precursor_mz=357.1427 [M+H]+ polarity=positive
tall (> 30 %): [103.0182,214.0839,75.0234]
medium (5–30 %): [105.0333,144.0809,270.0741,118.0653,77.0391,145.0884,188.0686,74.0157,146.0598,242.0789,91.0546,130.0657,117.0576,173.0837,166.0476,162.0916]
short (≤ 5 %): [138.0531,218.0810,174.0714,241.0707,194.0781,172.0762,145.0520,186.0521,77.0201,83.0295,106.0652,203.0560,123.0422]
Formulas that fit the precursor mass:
C17H19F3N2O3 (+1.8 ppm), C20H24N2S2 (-7.5 ppm), C20H16N6O (-8.8 ppm); 80 CHNOPSFCl formulas within 10 ppm
Candidate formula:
C17H19F3N2O3
Fragmentation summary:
214.0839 C11H11F3N+, 103.0182 C7H3O+, 75.0234 C6H3+
Hydrogen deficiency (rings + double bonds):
8
Groups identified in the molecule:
amide; benzene ring; morpholine; pyrrolidine; trifluoromethyl
Assigned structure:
O=C(c1ccc(C(=O)N2CCC(C(F)(F)F)C2)cc1)N1CCOCC1
Instrument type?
Bruker timsTOF Pro 2
Which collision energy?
60 eV
CCS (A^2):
187.6
